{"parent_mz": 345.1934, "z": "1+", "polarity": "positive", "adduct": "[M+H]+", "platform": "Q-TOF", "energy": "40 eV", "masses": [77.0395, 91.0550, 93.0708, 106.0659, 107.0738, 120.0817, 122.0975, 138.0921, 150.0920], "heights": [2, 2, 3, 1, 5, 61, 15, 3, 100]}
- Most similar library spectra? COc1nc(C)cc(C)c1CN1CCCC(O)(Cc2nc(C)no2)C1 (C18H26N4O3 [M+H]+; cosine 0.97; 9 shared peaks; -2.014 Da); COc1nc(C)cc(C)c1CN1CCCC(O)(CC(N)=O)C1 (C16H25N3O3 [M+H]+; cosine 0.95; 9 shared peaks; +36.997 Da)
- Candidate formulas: C10H29ClN8OS (-3.6 ppm), C18H24N4O3 (+3.7 ppm), C12H25N8O2P (+6.7 ppm); 41 CHNOPSFCl formulas within 10 ppm
- What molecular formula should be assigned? C18H24N4O3
- Exercise: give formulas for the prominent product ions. 150.0920 C9H12NO+, 122.0975 C8H12N+, 120.0817 C8H10N+
- What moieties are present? methoxy, tertiary amine, pyridine, pyrrolidine
- Candidate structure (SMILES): c1(C)cc(C)nc(OC)c1CN1CC2COCC2(c2nnc(C)o2)C1
